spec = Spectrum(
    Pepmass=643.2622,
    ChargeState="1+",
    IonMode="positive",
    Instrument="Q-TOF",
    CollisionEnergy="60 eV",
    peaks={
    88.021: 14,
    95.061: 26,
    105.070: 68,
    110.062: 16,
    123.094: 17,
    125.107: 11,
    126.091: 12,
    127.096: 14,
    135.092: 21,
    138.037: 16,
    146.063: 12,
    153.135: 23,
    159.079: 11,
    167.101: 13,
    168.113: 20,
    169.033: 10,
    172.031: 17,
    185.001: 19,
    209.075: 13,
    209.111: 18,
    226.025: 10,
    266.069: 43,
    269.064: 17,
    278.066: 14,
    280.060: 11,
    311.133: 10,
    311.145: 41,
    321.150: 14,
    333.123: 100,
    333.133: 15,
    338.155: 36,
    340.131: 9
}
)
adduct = [2M+Na]+
formula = C15H22N2O3S
smiles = CCc1ccccc1S(=O)(=O)NCC1CCN(C)C(=O)C1
name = 2-ethyl-N-[(1-methyl-2-oxopiperidin-4-yl)methyl]benzene-1-sulfonamide
